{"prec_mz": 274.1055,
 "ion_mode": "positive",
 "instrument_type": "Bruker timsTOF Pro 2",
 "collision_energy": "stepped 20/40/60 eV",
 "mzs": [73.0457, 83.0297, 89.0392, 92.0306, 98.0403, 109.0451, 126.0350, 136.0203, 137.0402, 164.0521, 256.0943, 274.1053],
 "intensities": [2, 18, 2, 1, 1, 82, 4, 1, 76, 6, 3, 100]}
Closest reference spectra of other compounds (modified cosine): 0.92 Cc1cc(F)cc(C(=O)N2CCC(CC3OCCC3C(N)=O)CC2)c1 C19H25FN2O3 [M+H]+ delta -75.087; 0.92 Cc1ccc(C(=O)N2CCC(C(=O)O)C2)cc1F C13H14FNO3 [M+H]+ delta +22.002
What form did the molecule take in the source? [M+H]+
Formulas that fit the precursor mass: C13H14F3NO2 (+2.1 ppm), C10H15F4NO3 (-2.1 ppm), C8H17F2N3O3S (+8.6 ppm); 26 CHNOPSFCl formulas within 10 ppm
Molecular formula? C13H14F3NO2
Label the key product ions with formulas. 164.0521 C6H8F2NO2+, 137.0402 C8H6FO+, 126.0350 C6H5FNO+, 109.0451 C7H6F+, 83.0297 C5H4F+
Which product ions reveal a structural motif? 109.0451 = fluorobenzyl
What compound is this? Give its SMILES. Cc1c(F)cccc1C(=O)N1CCC(O)(C(F)F)C1
So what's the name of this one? 3-(difluoromethyl)-1-(3-fluoro-2-methylbenzoyl)pyrrolidin-3-ol
